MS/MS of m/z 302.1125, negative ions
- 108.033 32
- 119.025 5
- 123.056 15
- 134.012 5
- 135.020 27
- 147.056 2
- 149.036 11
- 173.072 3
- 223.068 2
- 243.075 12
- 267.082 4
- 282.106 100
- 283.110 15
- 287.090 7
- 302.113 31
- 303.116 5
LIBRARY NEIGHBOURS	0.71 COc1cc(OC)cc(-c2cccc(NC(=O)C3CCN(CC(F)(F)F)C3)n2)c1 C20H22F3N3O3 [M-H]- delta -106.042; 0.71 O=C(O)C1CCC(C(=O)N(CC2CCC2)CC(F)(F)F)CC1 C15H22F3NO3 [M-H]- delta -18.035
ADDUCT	[M-H]-
FORMULA	C13H16F3N3O2
FRAGMENTS	287.090 C12H12F3N3O2-; 282.106 C13H14F2N3O2-; 243.075 C11H10F3N2O-; 149.036 C7H5N2O2-; 135.020 C6H3N2O2-; 134.012 C6H2N2O2-; 123.056 C6H7N2O-; 108.033 C5H4N2O-
SMILES	COc1ccc(NC(=O)N2CCCC(C(F)(F)F)C2)cn1
INSTRUMENT	Bruker timsTOF Pro 2
COLLISION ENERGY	stepped 20/40/60 eV
CCS	167.7
